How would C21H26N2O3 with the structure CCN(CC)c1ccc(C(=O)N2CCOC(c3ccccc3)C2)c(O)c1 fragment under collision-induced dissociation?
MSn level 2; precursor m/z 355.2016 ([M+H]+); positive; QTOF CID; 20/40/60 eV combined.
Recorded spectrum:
**INTENSE (above 30% of base peak)** 164.0712; 192.1024; 355.2020
**MODERATE (5-30%)** 80.0495; 108.0446; 136.0396; 163.0631
**FAINT (below 5%)** 107.0730; 108.0808; 134.0602; 135.0680; 136.0760; 148.0395
Ion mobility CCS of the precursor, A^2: 194.5
